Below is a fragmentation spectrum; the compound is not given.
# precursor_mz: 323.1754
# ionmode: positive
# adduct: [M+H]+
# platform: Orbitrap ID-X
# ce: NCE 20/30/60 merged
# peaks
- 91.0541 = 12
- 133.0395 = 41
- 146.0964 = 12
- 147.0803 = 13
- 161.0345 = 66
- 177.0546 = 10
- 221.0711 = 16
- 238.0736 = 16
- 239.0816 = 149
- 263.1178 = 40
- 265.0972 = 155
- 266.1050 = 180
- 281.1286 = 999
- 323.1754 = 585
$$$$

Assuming [M+H]+, what neutral mass results? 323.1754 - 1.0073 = 322.1681 Da.
At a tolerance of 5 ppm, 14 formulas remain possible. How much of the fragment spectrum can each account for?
C20H22N2O2 0.0 ppm, 99%
C11H24FN6O2P -0.4 ppm, 80%
C12H23F5N2O2 +0.5 ppm, 91%
C12H24ClFN6O -0.9 ppm, 94%
C10H20F2N8O2 +1.2 ppm, 90%
Taking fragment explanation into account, C20H22N2O2 ranks highest (0.0 ppm; RDBE 11).
Here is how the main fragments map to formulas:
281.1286 C17H17N2O2+, loss of propene (C3H6)
266.1050 C16H14N2O2+, loss of C4H9
265.0972 C16H13N2O2+, loss of C4H10
263.1178 C17H15N2O+, loss of C3H8O
239.0816 C14H11N2O2+, loss of C6H12
161.0345 C8H5N2O2+, loss of C12H18
133.0395 C7H5N2O+, loss of C13H18O
Which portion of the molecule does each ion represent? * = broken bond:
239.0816 *c1ccc(-c2nc(=O)n(*)c3ccc(O)cc23)cc1
161.0345 *c1nc(=O)n(*)c2ccc(O)cc12
Structure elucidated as CC(C)c1ccc(-c2nc(=O)n(C(C)C)c3ccc(O)cc23)cc1; its formula is C20H22N2O2.
